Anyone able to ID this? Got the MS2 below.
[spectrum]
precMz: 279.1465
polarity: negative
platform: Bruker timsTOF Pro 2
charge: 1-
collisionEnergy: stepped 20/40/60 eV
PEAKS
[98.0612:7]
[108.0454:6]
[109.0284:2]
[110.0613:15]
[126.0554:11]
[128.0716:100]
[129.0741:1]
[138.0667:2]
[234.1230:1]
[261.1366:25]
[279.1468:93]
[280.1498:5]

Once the [M-H]- adduct is accounted for, M = 279.1465 + 1.0073 = 280.1538 Da.
10 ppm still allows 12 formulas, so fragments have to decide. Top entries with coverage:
C13H20N4O3 +0.8 ppm, 96%
C10H21FN4O4 -3.2 ppm, 91%
C8H21ClN8O +3.9 ppm, 92%
C11H25N2O4P -5.1 ppm, 91%
C11H19F3N4O +9.6 ppm, 83%
C13H20N4O3 explains the most fragment signal, so it is taken as the formula (+0.8 ppm, 6 rings plus double bonds).
Product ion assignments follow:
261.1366 C13H17N4O2-, loss of water (H2O)
128.0716 C6H10NO2-, loss of C7H9N3O
126.0554 C6H8NO2-, loss of C7H11N3O
110.0613 C6H8NO-, loss of C7H11N3O2
108.0454 C6H6NO-, loss of C7H13N3O2
98.0612 C5H8NO-, loss of C8H11N3O2
Portions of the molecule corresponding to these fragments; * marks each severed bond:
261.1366 *CCC(CC*)(CNc1cc(OCC)ncn1)C(N)=O
128.0716 *C1(C(N)=O)CCOCC1
126.0554 *C1(C(N)=O)CCOCC1
110.0613 *NCC1(*)CCOCC1
Result: 4-{[(6-ethoxypyrimidin-4-yl)amino]methyl}oxane-4-carboxamide | C13H20N4O3 | O1CCC(CNc2cc(OCC)ncn2)(C(N)=O)CC1
